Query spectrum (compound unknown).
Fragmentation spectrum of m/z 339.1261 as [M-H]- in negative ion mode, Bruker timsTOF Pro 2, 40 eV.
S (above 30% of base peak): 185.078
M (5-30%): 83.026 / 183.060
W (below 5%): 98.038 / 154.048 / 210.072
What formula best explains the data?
C18H17FN4O2
Predicted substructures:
urea; benzene ring; aryl fluoride
Structure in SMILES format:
c1(F)cccc(C(NC(=O)NCc2noc(C)n2)c2ccccc2)c1
